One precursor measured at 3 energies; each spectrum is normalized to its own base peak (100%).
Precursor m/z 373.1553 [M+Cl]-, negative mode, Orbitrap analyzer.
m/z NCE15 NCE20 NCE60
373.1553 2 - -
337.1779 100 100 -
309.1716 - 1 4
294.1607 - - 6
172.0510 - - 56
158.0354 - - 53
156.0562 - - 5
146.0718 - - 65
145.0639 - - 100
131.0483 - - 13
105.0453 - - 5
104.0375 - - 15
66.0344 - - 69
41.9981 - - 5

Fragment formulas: 337.1779 C18H21N6O-, 104.0375 C6H4N2-, 66.0344 C4H4N-. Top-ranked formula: C18H22N6O. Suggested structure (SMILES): Cc1nnnn1-c1cccc(NC(=O)C(CC(C)C)n2cccc2)c1.
